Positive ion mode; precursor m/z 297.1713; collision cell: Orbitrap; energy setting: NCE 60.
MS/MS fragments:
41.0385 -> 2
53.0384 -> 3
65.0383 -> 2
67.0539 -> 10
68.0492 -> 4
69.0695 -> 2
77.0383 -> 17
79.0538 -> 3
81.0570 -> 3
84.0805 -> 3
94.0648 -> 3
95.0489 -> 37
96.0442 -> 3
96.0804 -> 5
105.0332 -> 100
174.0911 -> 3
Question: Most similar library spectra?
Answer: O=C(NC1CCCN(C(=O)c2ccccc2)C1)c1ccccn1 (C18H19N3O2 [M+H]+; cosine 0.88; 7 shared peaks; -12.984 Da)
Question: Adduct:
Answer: [M+H]+
Question: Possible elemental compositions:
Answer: C9H22ClFN8 (+0.1 ppm), C17H20N4O (+1.1 ppm), C14H29FOS2 (-1.2 ppm), C14H21FN4O2 (-2.8 ppm), C15H25N2O2P (-4.5 ppm); 8 CHNOPSFCl formulas within 5 ppm
Question: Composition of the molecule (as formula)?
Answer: C17H20N4O
Question: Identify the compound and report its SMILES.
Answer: O=C(c1ccccc1)N1CCC(Cn2cc(C3CC3)nn2)C1
